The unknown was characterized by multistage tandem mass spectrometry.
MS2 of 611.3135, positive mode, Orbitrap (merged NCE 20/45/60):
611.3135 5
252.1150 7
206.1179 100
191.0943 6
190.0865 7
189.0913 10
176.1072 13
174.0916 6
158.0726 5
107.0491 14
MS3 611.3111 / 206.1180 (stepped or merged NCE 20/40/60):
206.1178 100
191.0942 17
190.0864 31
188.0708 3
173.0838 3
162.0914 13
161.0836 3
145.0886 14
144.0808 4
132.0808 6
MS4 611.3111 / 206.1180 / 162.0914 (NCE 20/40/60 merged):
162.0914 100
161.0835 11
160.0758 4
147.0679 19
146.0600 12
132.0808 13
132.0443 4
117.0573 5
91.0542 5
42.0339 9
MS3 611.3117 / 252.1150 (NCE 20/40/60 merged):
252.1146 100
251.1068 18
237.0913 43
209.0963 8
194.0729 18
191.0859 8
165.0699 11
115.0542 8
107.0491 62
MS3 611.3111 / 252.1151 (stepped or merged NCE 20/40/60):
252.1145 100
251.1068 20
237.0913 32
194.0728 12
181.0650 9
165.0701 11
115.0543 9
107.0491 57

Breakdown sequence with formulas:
C37H43N2O6+, minus C25H27NO4 gives C12H16NO2+, minus C2H4O gives C10H12NO+
C37H43N2O6+, minus C20H27N2O4 gives C17H16O2+
C37H43N2O6+, minus C20H27N2O4 gives C17H16O2+
adduct: [M+H]+
formula: C37H42N2O6
class: Organoheterocyclic compounds > Isoquinolines and derivatives > Benzylisoquinolines
smiles: COc1cc2c(cc1OC)C(Cc1ccc(O)c(Oc3cc4c(cc3OC)CCN(C)C4Cc3ccc(O)cc3)c1)N(C)CC2
name: Liensinine
